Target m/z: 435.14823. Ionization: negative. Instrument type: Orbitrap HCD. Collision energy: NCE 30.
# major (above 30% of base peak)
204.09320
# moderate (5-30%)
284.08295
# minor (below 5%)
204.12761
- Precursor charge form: [M-H]-
- What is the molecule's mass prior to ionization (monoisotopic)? 436.1547
- Formula: C23H21FN4O4
- What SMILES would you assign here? CCc1c(-c2ccc(F)cc2)nn2c1NC(=O)C2CC(=O)Nc1ccccc1C(=O)OC
